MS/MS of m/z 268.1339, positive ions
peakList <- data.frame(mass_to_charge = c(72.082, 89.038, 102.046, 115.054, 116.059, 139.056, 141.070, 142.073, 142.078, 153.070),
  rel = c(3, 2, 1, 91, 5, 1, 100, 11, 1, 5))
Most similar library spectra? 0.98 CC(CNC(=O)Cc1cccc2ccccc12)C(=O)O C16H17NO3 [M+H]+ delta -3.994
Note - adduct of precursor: [M+H-NH3]+
State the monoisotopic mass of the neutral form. 284.1525
From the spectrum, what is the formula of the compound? C17H20N2O2
What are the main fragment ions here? 153.070 C12H9+; 141.070 C11H9+
Output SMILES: CC(C)(CNC(=O)Cc1cccc2ccccc12)C(N)=O
Which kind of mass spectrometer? Bruker timsTOF Pro 2
Which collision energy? 60 eV
